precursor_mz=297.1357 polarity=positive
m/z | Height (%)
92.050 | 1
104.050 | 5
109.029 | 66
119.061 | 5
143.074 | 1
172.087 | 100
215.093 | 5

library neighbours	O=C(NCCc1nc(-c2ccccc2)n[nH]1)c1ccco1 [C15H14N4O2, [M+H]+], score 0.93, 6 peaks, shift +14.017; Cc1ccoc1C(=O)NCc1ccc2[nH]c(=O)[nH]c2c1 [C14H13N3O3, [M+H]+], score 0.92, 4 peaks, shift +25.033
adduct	[M+H]+
neutral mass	296.1273
formula	C16H16N4O2
smiles	Cc1ccoc1C(=O)NCCc1nc(-c2ccccc2)n[nH]1
name	3-methyl-N-[2-(3-phenyl-1H-1,2,4-triazol-5-yl)ethyl]furan-2-carboxamide
instrument	Bruker timsTOF Pro 2
collision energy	40 eV
ccs	168.7
